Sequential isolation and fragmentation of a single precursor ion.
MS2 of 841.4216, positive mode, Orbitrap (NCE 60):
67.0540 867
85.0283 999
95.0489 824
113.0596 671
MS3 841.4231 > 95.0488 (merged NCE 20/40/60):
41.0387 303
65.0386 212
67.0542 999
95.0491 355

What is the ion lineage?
C42H65O17+ -(C36H58O16)-> C6H7O+
In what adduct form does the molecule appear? [M+H]+
Molecular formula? C42H64O17
NP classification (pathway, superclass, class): Terpenoids; Steroids; Cardenolides
Structural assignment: COC1CC(OC2CCC3(C)C(CCC45CCC(C6=CC(=O)OC6)C(C)(CCC43)C5=O)C2)OC(C)C1OC1OC(COC2OC(CO)C(O)C(O)C2O)C(O)C(O)C1O
Known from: Nerium oleander
